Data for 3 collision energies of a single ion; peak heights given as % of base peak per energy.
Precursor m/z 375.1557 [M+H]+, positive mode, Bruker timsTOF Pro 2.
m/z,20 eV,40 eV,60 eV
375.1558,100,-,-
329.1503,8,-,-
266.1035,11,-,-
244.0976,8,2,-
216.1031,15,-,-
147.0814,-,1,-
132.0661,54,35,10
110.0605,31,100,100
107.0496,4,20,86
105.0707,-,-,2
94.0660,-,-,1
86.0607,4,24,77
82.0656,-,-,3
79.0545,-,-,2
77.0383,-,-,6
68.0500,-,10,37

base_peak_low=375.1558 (C19H23N2O6+); base_peak_high=110.0605 (C6H8NO+)
1. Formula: C19H22N2O6
2. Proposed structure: Cc1noc(C)c1COc1ccc(CC(=O)N2CCOC(C(=O)O)C2)cc1
